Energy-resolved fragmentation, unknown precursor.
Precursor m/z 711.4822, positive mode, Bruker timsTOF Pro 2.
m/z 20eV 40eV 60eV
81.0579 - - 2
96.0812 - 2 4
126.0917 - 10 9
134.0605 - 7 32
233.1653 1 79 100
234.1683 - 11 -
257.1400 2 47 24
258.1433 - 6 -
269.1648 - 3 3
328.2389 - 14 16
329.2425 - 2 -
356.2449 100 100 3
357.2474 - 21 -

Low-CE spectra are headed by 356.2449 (C20H30N5O+); high-CE spectra are headed by 233.1653 (C14H21N2O+).
So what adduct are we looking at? [2M+H]+
Annotate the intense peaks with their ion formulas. 356.2449 C20H30N5O+; 257.1400 C14H17N4O+; 233.1653 C14H21N2O+; 134.0605 C8H8NO+
Which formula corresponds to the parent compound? C20H29N5O
What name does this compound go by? 2-methyl-4-(4-methylpiperidine-1-carbonyl)-N-{[1-(propan-2-yl)-1H-1,2,3-triazol-4-yl]methyl}aniline
Proposed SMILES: Cc1cc(C(=O)N2CCC(C)CC2)ccc1NCc1cn(C(C)C)nn1
